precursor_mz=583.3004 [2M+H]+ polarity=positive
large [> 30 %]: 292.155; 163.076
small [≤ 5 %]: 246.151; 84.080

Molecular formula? C16H21NO4
Can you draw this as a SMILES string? CCCOc1cccc(C(=O)N2CCC(C)(C(=O)O)C2)c1
Instrument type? Bruker timsTOF Pro 2
Which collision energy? 40 eV
Collision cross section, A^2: 240.6
